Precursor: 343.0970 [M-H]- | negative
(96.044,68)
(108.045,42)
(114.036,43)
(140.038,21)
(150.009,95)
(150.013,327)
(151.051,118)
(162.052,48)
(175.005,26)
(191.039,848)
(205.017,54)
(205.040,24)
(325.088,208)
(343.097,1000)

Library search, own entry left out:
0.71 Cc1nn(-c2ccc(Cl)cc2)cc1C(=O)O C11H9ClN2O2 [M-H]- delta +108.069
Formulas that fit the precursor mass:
C17H17ClN4O2 (+0.8 ppm), C17H16F4O3 (+2.1 ppm), C9H21ClN6O4S (+2.7 ppm), C14H23ClF2O3S (+5.3 ppm), C10H16N8O4S (+8.0 ppm); 92 CHNOPSFCl formulas within 10 ppm
Deduce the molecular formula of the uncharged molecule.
C17H17ClN4O2
What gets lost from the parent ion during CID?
H2O (water) to 325.088
Index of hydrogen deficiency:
11
Connectivity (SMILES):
Cc1nn(-c2ccc(Cl)cc2)cc1C(=O)NCc1nc(C)c(C)o1
Instrument:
Bruker timsTOF Pro 2
Which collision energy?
stepped 20/40/60 eV
Collision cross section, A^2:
194.3
